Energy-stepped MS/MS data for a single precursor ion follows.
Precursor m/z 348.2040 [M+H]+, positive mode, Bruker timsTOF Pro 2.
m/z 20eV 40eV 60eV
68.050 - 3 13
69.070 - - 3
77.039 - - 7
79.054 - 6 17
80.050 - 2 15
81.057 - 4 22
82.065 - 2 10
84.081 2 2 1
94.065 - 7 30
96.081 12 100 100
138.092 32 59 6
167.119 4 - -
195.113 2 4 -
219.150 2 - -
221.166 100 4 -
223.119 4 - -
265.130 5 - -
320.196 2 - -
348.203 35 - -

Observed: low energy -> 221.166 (C13H21N2O+) base peak; high energy -> 96.081 (C6H10N+) base peak.
Q: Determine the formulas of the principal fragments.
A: 221.166 C13H21N2O+; 138.092 C8H12NO+; 96.081 C6H10N+; 94.065 C6H8N+; 81.057 C5H7N+; 80.050 C5H6N+; 79.054 C6H7+; 68.050 C4H6N+
Q: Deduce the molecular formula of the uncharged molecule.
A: C17H25N5O3
Q: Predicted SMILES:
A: COC(=O)c1cn(C2CCN(Cc3ncc(C(C)(C)C)o3)CC2)nn1
